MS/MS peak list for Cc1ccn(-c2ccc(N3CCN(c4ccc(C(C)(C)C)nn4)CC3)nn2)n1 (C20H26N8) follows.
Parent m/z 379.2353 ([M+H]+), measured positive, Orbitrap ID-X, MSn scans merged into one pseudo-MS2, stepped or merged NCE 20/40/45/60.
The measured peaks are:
57.0698 6
92.0368 7
107.0602 4
120.0555 6
148.0867 17
162.1024 11
163.1102 20
178.1337 79
202.1086 60
204.1494 15
228.1243 23
379.2348 100
